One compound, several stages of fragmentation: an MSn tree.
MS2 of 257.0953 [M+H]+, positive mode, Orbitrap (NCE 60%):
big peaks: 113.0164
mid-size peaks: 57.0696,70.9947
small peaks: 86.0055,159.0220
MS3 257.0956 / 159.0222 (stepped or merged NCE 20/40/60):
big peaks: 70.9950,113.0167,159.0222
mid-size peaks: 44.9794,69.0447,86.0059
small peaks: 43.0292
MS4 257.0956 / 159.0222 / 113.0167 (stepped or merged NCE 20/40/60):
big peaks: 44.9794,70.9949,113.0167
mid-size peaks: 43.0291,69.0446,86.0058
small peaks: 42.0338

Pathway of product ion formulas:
C11H17N2O3S+, minus C6H10O gives C5H7N2O2S+, minus CH2O2 gives C4H5N2S+
{"formula": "C11H16N2O3S", "smiles": "CC(C)(C)CC(=O)Nc1nc(CC(=O)O)cs1"}
